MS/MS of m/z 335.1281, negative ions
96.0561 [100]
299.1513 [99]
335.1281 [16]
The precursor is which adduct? [M+Cl]-
Which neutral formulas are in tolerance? C16H20N4O2 (+0.2 ppm), C12H25FO7 (+0.9 ppm), C8H24N6O4S (+2.4 ppm), C13H21FN4O3 (-3.6 ppm), C15H24O6 (+4.7 ppm); 13 CHNOPSFCl formulas within 5 ppm
Deduce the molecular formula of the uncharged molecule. C16H20N4O2
Can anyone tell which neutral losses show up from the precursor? ClH (hydrogen chloride) to 299.1513
Which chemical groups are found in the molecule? amide, ketone, benzene ring
Proposed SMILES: CC(=O)c1cccc(NC(=O)CC(C)n2nc(C)nc2C)c1
Record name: N-(3-acetylphenyl)-3-(3,5-dimethyl-1H-1,2,4-triazol-1-yl)butanamide
Instrument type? Orbitrap ID-X
Energy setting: NCE 15/20/60 merged
